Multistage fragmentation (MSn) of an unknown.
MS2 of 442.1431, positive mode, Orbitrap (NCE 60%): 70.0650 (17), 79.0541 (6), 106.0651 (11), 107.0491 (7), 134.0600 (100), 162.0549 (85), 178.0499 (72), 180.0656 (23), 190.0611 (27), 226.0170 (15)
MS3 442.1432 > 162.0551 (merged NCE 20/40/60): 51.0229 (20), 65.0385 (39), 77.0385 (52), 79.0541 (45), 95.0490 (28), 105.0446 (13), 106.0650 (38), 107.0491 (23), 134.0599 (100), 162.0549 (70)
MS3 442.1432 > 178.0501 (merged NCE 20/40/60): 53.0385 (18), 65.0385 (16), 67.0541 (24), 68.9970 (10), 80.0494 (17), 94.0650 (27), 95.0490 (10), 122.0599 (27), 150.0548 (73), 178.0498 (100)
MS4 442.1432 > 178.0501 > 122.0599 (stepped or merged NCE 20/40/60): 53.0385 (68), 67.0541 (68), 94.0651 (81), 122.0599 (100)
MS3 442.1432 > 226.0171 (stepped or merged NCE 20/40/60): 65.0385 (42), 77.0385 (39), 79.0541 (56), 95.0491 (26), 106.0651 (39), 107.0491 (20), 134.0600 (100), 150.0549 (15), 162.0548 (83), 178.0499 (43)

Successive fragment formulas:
C22H24N3O5S+ -(C13H16N2O3S)-> C9H8NO2+
C22H24N3O5S+ -(C13H16N2O)-> C9H8NO4S+
What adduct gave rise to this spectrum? [M+H]+
Suggest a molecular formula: C22H23N3O5S
Compound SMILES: Cc1cc2c(cc1S(=O)(=O)N1CCCC1C(=O)N1CCc3ccccc31)OCC(=O)N2
Known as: 7-{[2-(2,3-DIHYDRO-1H-INDOLE-1-CARBONYL)PYRROLIDIN-1-YL]SULFONYL}-6-METHYL-3,4-DIHYDRO-2H-1,4-BENZOXAZIN-3-ONE
